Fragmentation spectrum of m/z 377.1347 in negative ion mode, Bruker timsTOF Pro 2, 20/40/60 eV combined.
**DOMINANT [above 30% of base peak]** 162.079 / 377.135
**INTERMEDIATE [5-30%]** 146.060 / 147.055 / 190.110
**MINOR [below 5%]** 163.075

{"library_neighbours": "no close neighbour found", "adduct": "[M-H]-", "neutral_mass": "378.1416", "candidate_formulas": "C17H17F3N6O (+1.0 ppm), C22H19F5 (+3.4 ppm), C12H24F2N2O9 (-8.0 ppm), C15H24F5O3P (+9.7 ppm), C17H23N4O4P (-9.8 ppm); 124 CHNOPSFCl formulas within 10 ppm", "formula": "C17H17F3N6O", "precursor_ion": "C17H16F3N6O-", "smiles": "CC(C(=O)Nc1ccccc1C(F)(F)F)n1cnc2c(N(C)C)ncnc21"}
